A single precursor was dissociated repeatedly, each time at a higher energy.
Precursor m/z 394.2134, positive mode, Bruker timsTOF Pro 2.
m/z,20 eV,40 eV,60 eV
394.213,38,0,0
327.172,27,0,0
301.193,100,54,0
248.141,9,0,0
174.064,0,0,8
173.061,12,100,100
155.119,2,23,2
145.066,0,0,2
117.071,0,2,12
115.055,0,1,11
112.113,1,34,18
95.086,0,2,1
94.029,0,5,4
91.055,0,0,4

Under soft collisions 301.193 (C18H25N2O2+) leads; under hard collisions 173.061 (C11H9O2+) leads.
1. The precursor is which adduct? [M+H]+
2. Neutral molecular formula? C23H27N3O3
3. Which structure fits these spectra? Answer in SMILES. Cc1c(C(=O)NCCC2CCCN(C(=O)c3ccc[nH]3)C2)oc2c(C)cccc12
4. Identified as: 3,7-dimethyl-N-{2-[1-(1H-pyrrole-2-carbonyl)piperidin-3-yl]ethyl}-1-benzofuran-2-carboxamide
